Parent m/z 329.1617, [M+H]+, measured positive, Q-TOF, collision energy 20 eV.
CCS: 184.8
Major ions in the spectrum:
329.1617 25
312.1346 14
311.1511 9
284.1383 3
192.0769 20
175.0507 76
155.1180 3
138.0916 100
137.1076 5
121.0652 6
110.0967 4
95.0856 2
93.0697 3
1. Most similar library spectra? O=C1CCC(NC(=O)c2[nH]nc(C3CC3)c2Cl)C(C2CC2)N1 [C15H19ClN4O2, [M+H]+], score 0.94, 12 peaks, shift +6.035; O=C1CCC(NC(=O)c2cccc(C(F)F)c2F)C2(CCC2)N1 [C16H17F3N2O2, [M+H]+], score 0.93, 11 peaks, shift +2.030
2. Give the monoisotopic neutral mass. 328.1535
3. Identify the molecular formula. C17H20N4O3
4. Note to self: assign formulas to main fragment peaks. 192.0769 C9H10N3O2+, 175.0507 C9H7N2O2+, 138.0916 C8H12NO+
5. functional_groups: amide; lactam; methoxy; benzene ring; pyrazole
6. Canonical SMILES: c1(C(=O)NC2CCC(=O)NC2C2CC2)n[nH]c2c(OC)cccc12
